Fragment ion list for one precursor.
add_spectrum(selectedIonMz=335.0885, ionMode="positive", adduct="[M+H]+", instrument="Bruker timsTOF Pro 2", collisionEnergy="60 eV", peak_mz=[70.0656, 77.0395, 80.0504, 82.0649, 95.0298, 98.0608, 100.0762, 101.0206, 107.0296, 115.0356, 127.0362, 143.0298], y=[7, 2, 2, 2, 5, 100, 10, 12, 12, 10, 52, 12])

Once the [M+H]+ adduct is accounted for, M = 335.0885 - 1.0073 = 334.0812 Da.
Of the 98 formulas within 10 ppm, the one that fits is C13H16F2N2O4S (+4.0 ppm, RDBE 6).
Going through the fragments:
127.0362 C7H5F2+, loss of C6H12N2O4S
115.0356 C6H5F2+, loss of C7H12N2O4S
107.0296 C7H4F+, loss of C6H13FN2O4S
100.0762 C5H10NO+, loss of C8H7F2NO3S
98.0608 C5H8NO+, loss of C8H9F2NO3S
Our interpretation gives (2R,3S)-4-(2,4-difluoro-5-methylbenzenesulfonyl)-2-methylmorpholine-3-carboxamide (C13H16F2N2O4S): Cc1cc(S(=O)(=O)N2CCOC(C)C2C(N)=O)c(F)cc1F
